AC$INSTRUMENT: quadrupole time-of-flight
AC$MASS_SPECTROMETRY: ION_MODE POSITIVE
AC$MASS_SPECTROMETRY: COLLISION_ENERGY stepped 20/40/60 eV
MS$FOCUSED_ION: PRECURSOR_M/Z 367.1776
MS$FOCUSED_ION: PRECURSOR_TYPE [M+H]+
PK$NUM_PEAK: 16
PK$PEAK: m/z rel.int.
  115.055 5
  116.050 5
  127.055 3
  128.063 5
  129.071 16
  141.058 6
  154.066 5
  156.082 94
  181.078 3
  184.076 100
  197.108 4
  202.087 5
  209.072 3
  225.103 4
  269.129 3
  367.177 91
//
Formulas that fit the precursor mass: C16H30O7S (-2.5 ppm), C20H22N4O3 (+3.1 ppm), C8H22F4N10S (+4.8 ppm); 62 CHNOPSFCl formulas within 10 ppm. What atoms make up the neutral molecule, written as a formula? C20H22N4O3. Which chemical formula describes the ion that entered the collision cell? C20H23N4O3+. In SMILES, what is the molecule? CCc1nnc(C2CC(O)CN2C(=O)c2cc3cc(C)ccc3nc2C)o1.
